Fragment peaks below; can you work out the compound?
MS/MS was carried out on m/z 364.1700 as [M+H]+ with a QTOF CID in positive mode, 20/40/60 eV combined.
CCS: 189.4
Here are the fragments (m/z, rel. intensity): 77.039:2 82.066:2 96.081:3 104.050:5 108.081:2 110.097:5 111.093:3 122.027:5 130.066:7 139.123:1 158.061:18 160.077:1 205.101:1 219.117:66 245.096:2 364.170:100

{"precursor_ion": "C18H26N3O3S+", "formula": "C18H25N3O3S", "groups": "tertiary amine, sulfonamide, benzene ring, piperidine", "smiles": "CN(CC1CCCN(Cc2cc(-c3ccccc3)no2)C1)S(C)(=O)=O"}
